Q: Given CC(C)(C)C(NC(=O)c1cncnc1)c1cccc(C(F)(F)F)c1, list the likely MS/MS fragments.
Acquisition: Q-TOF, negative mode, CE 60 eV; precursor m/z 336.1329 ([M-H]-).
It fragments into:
>30%: [79.0306; 145.0276]
5-30%: [132.0247; 151.0242; 152.0281; 152.0309; 152.0371]
<5%: [112.0208; 170.0256; 199.0209; 199.0305]
